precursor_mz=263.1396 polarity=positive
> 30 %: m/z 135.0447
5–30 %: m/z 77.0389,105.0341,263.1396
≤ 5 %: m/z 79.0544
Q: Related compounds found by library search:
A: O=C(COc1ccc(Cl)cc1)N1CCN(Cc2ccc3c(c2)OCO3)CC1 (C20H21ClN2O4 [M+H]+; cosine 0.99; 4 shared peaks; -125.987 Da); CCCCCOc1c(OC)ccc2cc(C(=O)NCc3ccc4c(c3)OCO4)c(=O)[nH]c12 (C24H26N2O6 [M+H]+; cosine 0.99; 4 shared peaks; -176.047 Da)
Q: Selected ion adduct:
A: [M+H]+
Q: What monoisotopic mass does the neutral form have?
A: 262.1317
Q: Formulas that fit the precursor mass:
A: C14H18N2O3 (+2.2 ppm), C12H20F2N2S (+3.0 ppm), C12H23O4P (-4.1 ppm); 13 CHNOPSFCl formulas within 10 ppm
Q: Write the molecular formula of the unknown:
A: C14H18N2O3
Q: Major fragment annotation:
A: 135.0447 C8H7O2+, 105.0341 C7H5O+, 79.0544 C6H7+, 77.0389 C6H5+
Q: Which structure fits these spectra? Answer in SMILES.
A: CN(Cc1ccc2c(c1)OCO2)C(=O)C1CCNC1
Q: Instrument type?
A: Bruker timsTOF Pro 2
Q: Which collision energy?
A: 20/40/60 eV combined
Q: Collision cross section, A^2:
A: 163.0
